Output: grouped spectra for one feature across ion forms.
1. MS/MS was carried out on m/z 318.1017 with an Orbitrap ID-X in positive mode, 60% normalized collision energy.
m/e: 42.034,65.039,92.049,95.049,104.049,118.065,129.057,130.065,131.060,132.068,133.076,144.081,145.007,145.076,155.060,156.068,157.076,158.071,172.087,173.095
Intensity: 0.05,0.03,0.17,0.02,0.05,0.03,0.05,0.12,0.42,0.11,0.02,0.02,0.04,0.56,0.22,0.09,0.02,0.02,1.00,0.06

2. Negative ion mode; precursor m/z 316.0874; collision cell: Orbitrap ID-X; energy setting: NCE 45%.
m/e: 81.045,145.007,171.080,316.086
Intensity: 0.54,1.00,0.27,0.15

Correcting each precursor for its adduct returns 317.0944 from 318.1017 as [M+H]+; 317.0947 from 316.0874 as [M-H]-.
Q: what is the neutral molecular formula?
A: C14H15N5O2S
Q: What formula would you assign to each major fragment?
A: from the [M+H]+ precursor, 173.095 C10H11N3+, 172.087 C10H10N3+, 156.068 C10H8N2+, 155.060 C10H7N2+, 145.076 C9H9N2+
Q: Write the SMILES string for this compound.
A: n1cc(S(=O)(=O)Nc2cc(C)nn2-c2ccccc2)cn1C
